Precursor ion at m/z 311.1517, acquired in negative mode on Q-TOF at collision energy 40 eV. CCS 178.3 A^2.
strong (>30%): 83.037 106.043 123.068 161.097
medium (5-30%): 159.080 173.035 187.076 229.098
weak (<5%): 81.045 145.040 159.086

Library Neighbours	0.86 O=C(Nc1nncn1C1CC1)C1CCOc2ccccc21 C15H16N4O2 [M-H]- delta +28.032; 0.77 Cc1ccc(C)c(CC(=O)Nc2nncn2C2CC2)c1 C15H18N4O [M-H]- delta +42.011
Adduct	[M-H]-
Formula	C17H20N4O2
Fragments	187.076 C12H11O2-; 161.097 C11H13O-; 159.080 C11H11O-; 123.068 C5H7N4-; 83.037 C2H3N4-
Smiles	CC1(C)CC(C(=O)Nc2nncn2C2CC2)c2ccccc2O1
